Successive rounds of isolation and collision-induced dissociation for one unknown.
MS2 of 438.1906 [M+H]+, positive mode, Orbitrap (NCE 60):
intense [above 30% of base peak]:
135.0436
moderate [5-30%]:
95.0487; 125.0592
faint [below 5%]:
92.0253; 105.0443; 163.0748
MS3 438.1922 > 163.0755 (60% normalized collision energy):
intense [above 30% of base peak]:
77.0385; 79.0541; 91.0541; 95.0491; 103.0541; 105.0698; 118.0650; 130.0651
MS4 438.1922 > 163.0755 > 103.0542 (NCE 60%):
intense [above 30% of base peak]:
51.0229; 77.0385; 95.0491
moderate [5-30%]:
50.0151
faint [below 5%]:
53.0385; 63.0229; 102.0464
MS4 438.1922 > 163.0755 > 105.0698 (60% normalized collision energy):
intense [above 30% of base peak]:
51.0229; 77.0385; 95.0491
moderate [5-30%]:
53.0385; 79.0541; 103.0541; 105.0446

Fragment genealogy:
C25H28NO6+ -(C15H17NO4)-> C10H11O2+ -(C2H4O2)-> C8H7+
C25H28NO6+ -(C15H17NO4)-> C10H11O2+ -(C2H2O2)-> C8H9+
Elemental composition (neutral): C25H27NO6
What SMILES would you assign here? COc1ccc(OCC(O)CN(C(=O)c2ccc(OC)cc2)c2ccc(OC)cc2)cc1
